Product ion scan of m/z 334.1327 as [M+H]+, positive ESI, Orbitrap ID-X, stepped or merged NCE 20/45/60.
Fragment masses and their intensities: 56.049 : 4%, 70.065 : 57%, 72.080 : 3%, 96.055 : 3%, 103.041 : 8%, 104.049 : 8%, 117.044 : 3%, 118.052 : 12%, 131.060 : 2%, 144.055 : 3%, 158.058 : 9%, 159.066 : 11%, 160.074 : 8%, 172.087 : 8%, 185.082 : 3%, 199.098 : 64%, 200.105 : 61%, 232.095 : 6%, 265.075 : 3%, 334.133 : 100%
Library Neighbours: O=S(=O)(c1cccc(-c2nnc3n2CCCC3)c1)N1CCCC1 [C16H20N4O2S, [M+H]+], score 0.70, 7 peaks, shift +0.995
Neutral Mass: 333.1259
Formula: C15H19N5O2S
Fragments: 265.075 C11H13N4O2S+, 200.105 C11H12N4+, 199.098 C11H11N4+, 160.074 C8H8N4+, 159.066 C8H7N4+, 158.058 C8H6N4+, 70.065 C4H8N+, 56.049 C3H6N+
Diagnostic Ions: 70.065 = pyrrolinium (proline/pyrrolidine immonium)
Smiles: C(=C)CNc1n[nH]c(-c2cccc(S(=O)(=O)N3CCCC3)c2)n1
Name: N-(prop-2-en-1-yl)-5-[3-(pyrrolidine-1-sulfonyl)phenyl]-4H-1,2,4-triazol-3-amine
